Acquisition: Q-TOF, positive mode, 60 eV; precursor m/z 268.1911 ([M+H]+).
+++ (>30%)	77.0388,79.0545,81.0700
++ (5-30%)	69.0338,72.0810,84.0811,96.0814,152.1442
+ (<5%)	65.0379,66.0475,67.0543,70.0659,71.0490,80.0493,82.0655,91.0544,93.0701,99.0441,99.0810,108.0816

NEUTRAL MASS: 267.1834
PRECURSOR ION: C15H26NO3+
FRAGMENTS: 81.0700 C6H9+, 79.0545 C6H7+, 77.0388 C6H5+
FORMULA: C15H25NO3
RDBE: 4
GROUPS: amide, morpholine
SMILES: CC1(C)CN(C(=O)C2CCOC2)CC2(CCCC2)O1
